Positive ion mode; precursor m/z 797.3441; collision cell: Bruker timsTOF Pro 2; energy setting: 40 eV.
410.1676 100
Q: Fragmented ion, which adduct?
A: [2M+Na]+
Q: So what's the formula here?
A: C18H24F3N3O3
